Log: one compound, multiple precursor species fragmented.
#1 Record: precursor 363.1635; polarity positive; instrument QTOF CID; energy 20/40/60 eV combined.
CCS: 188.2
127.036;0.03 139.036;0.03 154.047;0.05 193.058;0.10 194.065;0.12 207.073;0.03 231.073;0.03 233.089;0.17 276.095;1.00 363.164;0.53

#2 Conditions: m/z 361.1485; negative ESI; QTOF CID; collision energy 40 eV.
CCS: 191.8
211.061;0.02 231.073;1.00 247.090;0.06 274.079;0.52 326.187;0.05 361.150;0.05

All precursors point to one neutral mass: 362.1562 from 363.1635 as [M+H]+; 362.1558 from 361.1485 as [M-H]-.
{"formula": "C18H20F2N4O2", "fragments": "from the [M+H]+ precursor, 276.095 C14H12F2N3O+; 233.089 C13H11F2N2+; 207.073 C11H9F2N2+; 194.065 C10H8F2N2+; 193.058 C10H7F2N2+", "smiles": "O=C(NC1CCc2nc(-c3ccc(F)cc3F)cn2C1)N1CCOCC1"}
